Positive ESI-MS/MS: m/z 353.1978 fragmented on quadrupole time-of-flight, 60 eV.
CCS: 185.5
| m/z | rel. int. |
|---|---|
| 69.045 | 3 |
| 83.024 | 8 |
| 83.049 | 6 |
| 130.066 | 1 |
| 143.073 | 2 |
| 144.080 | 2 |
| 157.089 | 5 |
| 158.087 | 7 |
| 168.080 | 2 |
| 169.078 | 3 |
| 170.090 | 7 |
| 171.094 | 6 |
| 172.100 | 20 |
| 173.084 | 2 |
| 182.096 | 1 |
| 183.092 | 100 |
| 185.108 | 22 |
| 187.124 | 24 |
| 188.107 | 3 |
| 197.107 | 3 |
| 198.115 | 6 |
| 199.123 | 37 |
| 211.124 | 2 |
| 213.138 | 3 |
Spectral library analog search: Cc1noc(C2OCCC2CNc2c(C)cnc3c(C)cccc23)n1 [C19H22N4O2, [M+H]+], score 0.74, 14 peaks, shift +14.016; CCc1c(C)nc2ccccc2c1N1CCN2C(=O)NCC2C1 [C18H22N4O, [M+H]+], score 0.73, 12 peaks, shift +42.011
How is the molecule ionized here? [M+H]+
Formula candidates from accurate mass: C15H27F3N4S (-0.9 ppm), C20H24N4O2 (+1.7 ppm), C16H32O6S (-4.1 ppm), C15H24F4N4O (+5.4 ppm); 42 CHNOPSFCl formulas within 10 ppm
Based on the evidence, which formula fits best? C20H24N4O2
So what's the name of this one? 3-ethyl-2-methyl-N-{[(2S,3S)-2-(3-methyl-1,2,4-oxadiazol-5-yl)oxolan-3-yl]methyl}quinolin-4-amine
Suggested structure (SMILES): CCc1c(C)nc2ccccc2c1NCC1CCOC1c1nc(C)no1
